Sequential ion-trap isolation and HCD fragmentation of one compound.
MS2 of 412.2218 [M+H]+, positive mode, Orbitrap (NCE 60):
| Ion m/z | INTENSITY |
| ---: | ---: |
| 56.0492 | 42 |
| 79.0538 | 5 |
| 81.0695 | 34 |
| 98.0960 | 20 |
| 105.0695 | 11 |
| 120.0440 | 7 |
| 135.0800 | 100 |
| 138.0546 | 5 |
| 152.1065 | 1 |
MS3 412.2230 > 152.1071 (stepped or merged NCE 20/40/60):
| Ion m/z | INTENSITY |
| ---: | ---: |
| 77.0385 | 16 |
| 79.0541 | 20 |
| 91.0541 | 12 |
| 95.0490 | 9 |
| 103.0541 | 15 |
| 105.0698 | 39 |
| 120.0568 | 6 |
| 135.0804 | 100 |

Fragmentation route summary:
C23H30N3O4+ -(C14H16N2O3)-> C9H14NO+
Deduce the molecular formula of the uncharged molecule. C23H29N3O4. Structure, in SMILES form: COc1ccc(CCNC(=O)NC2CCCC(OC(=O)Nc3ccccc3)C2)cc1.
